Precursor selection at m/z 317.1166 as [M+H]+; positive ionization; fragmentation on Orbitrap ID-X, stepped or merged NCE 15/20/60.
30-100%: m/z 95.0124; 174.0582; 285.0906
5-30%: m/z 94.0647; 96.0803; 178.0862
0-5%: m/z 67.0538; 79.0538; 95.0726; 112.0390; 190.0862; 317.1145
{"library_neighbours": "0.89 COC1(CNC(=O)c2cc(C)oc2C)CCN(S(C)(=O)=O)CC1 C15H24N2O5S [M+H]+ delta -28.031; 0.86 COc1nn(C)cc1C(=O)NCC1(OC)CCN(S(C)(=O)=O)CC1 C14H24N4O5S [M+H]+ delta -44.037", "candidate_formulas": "C13H20N2O5S (+0.1 ppm), C11H22FO7P (+1.9 ppm), C8H21ClN6O3S (+2.8 ppm), C8H15F3N6O4 (-4.3 ppm), C16H19F3OS (-4.9 ppm); 29 CHNOPSFCl formulas within 5 ppm", "formula": "C13H20N2O5S", "fragments": "285.0906 C12H17N2O4S+, 174.0582 C7H12NO2S+, 95.0124 C5H3O2+", "smiles": "COC1(CNC(=O)c2ccoc2)CCN(S(C)(=O)=O)CC1"}
